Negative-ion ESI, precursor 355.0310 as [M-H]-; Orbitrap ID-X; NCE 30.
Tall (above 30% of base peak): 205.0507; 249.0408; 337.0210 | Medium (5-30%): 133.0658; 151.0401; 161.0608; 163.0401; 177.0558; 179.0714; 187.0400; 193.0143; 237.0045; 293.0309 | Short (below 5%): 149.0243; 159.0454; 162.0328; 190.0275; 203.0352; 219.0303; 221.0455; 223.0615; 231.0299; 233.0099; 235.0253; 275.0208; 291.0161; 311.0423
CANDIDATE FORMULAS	C14H12O11 (+0.9 ppm), C15H11ClF2N2O4 (+2.1 ppm), C18H10ClF5 (-2.4 ppm); 76 CHNOPSFCl formulas within 5 ppm
FORMULA	C14H12O11
FRAGMENTS	337.0210 C14H9O10-; 293.0309 C13H9O8-; 249.0408 C12H9O6-; 237.0045 C10H5O7-; 193.0143 C9H5O5-; 163.0401 C9H7O3-; 151.0401 C8H7O3-; 149.0243 C8H5O3-
CLASS	Benzenoids > Benzene and substituted derivatives
SMILES	O=C(O)CC(C(=O)O)C1c2c(cc(O)c(O)c2O)C(=O)OC1C(=O)O
NAME	(2R)-2-[(3S)-3-carboxy-5,6,7-trihydroxy-1-oxo-3,4-dihydro-1H-2-benzopyran-4-yl]butanedioic acid
MAIN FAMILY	Phyllanthaceae
